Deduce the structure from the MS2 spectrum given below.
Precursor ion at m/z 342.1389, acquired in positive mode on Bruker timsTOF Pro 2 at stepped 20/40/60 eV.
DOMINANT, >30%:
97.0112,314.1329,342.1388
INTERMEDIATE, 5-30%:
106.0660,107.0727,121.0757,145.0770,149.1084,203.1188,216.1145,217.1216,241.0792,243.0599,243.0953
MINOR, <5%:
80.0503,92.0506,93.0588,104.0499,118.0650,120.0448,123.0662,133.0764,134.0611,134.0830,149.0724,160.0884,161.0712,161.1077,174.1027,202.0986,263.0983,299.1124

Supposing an [M+H]+ ion, M works out to 342.1389 - 1.0073 = 341.1316 Da.
53 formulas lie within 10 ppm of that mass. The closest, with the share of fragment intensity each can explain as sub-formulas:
C9H21ClFN9S +0.9 ppm, 89%
C14H20FN5O2S -1.6 ppm, 97%
C17H19N5OS +1.7 ppm, 100%
C15H24N3O2PS -3.1 ppm, 96%
C12H19F4N5S +5.6 ppm, 91%
C17H19N5OS explains the most fragment signal, so it is taken as the formula (+1.7 ppm, 11 rings plus double bonds).
Here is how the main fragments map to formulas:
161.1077 C10H13N2+, loss of C7H7N3OS
149.1084 C9H13N2+, loss of C8H7N3OS
145.0770 C9H9N2+, loss of C8H11N3OS
121.0757 C7H9N2+, loss of C10H11N3OS
107.0727 C7H9N+, loss of C10H11N4OS
106.0660 C7H8N+, loss of C10H12N4OS
97.0112 C5H5S+, loss of C12H15N5O
Everything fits CCN(C(=O)c1cn(Cc2cccs2)nn1)C(C)c1ccncc1, a C17H19N5OS molecule.
